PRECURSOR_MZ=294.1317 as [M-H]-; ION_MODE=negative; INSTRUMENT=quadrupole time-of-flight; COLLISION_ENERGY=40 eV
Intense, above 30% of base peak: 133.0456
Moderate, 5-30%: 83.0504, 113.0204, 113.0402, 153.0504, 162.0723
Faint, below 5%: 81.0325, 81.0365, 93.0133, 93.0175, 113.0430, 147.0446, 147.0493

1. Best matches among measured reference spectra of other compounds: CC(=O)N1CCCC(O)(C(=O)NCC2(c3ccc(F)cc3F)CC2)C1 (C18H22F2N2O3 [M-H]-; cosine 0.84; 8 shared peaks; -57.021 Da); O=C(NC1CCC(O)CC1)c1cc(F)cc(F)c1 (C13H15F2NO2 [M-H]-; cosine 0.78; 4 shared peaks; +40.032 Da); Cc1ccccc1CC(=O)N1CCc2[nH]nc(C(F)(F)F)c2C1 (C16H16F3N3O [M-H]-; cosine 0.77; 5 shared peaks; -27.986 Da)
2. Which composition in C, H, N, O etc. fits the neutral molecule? C16H19F2NO2
3. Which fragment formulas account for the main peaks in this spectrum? 162.0723 C10H9FN-, 133.0456 C9H6F-, 113.0204 C6H3F2-
4. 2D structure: C1(O)(C(=O)NCC2(c3ccc(F)cc3F)CC2)CCCC1
5. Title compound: N-{[1-(2,4-difluorophenyl)cyclopropyl]methyl}-1-hydroxycyclopentane-1-carboxamide
